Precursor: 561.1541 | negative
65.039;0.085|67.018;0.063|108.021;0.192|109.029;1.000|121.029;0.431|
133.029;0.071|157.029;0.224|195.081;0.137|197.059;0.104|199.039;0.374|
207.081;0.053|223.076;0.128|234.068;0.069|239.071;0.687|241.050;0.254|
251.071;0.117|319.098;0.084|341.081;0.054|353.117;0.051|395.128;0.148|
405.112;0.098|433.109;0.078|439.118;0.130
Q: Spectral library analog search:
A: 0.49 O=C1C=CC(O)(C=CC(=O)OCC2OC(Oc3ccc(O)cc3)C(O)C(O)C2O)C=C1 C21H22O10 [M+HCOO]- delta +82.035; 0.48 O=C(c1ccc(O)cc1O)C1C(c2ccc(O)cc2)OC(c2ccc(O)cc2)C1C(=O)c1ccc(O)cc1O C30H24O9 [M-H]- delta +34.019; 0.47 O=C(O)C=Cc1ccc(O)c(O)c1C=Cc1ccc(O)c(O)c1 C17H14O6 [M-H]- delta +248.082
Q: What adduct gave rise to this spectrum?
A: [M-H]-
Q: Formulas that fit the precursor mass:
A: C14H37Cl2N8O7PS (-1.2 ppm), C16H32Cl2N10O6S (+1.7 ppm), C17H29F2N6O11P (+2.5 ppm), C34H26O8 (-2.5 ppm); 361 CHNOPSFCl formulas within 5 ppm
Q: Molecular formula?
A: C34H26O8
Q: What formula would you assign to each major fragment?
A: 239.071 C15H11O3-, 121.029 C7H5O2-, 109.029 C6H5O2-
Q: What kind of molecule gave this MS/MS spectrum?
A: 2-arylbenzofuran flavonoids
Q: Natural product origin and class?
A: Shikimates and Phenylpropanoids / Isoflavonoids / 2-arylbenzofurans
Q: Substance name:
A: Albanol A
Q: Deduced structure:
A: CC1=CC2c3c(O)cc(-c4cc5ccc(O)cc5o4)cc3OC3(c4ccc(O)cc4O)Oc4cc(O)ccc4C(C1)C23
Q: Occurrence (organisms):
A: Morus alba, Morus lhou and 6 more
Q: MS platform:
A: Orbitrap ID-X
Q: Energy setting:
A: NCE 60%
